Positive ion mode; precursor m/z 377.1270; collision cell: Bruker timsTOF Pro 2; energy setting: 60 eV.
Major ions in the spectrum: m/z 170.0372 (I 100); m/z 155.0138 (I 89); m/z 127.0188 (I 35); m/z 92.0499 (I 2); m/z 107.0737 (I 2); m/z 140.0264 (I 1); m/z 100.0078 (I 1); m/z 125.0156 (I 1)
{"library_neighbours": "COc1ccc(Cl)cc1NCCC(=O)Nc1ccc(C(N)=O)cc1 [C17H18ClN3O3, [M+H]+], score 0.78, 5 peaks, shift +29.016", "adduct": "[M+H]+", "candidate_formulas": "C14H18F2N4O6 (+0.8 ppm), C19H21ClN2O4 (+2.0 ppm), C15H25ClF3O3P (+4.1 ppm), C13H19F2N6O3P (-7.2 ppm), C12H20N6O6S (+8.6 ppm); 128 CHNOPSFCl formulas within 10 ppm", "formula": "C19H21ClN2O4", "precursor_ion": "C19H22ClN2O4+", "smiles": "O=C(N)COc1c(Cl)cc(CNC2COc3ccccc3C2)cc1OC"}
